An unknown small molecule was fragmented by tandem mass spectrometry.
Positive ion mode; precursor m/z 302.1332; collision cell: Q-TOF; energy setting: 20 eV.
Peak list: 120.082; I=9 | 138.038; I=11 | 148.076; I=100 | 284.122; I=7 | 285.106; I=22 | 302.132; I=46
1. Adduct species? [M+H]+
2. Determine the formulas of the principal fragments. 285.106 C16H17N2OS+; 284.122 C16H18N3S+; 148.076 C9H10NO+; 138.038 C7H8NS+; 120.082 C8H10N+
3. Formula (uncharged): C16H19N3OS
4. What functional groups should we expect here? amide; aniline nitrogen; benzene ring; thiazole
5. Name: N-[(2-cyclopropyl-1,3-thiazol-4-yl)methyl]-3-(dimethylamino)benzamide
6. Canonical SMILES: CN(C)c1cccc(C(=O)NCc2csc(C3CC3)n2)c1
